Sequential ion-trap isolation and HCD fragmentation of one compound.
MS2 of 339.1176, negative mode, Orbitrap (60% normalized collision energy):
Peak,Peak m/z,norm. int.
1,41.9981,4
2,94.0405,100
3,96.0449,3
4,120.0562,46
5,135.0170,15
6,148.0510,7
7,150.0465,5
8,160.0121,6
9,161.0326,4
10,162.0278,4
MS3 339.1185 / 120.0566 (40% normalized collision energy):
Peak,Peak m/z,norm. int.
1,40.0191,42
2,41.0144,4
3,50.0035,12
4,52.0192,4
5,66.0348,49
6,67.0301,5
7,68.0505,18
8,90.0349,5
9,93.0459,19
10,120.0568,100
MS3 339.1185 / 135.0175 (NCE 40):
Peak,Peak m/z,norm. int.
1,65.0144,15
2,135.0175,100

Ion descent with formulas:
C14H14F3N6O-, minus C8H8F3N3O gives C6H6N3-
C14H14F3N6O-, minus C10H12N4O gives C4H2F3N2-
adduct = [M-H]-
formula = C14H15F3N6O
smiles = O=C(C1CCc2n[nH]nc2C1)N1CCn2c(cnc2C(F)(F)F)C1
